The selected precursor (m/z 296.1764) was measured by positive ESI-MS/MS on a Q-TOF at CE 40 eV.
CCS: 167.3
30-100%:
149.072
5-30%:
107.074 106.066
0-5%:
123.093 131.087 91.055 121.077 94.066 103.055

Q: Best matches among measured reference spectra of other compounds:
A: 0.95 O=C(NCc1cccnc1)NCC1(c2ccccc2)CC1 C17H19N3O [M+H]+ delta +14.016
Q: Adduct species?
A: [M+H]+
Q: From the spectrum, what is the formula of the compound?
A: C18H21N3O
Q: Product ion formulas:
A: 149.072 C8H9N2O+, 107.074 C7H9N+, 106.066 C7H8N+
Q: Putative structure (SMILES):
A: Cc1ccc(CNC(=O)NCC2(c3ccccc3)CC2)cn1
Q: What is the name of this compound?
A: 1-[(6-methylpyridin-3-yl)methyl]-3-[(1-phenylcyclopropyl)methyl]urea
